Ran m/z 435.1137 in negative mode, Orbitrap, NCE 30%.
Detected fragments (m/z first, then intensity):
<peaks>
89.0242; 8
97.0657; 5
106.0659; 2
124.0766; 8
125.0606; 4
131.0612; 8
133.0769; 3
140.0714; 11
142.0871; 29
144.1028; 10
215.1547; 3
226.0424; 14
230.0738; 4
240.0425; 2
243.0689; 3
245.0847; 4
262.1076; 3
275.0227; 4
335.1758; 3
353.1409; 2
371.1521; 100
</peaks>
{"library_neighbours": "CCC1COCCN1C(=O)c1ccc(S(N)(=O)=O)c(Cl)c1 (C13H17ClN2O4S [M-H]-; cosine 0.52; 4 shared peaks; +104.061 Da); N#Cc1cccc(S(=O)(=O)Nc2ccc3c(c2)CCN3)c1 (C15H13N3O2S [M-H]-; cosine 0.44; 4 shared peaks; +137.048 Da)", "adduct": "[M-H]-", "candidate_formulas": "C21H25ClN2O4S (-3.2 ppm), C17H35Cl2O2PS2 (+3.8 ppm), C15H17FN10O3S (+4.6 ppm); 139 CHNOPSFCl formulas within 5 ppm", "formula": "C21H25ClN2O4S", "class": "Fatty Acyls / Fatty acids and conjugates", "groups": "carboxylic acid; secondary amine; aniline nitrogen; sulfonamide; benzene ring; aryl chloride", "smiles": "CN1c2ccccc2C(NCCCCCCC(=O)O)c2ccc(Cl)cc2S1(=O)=O", "name": "Tianeptine"}
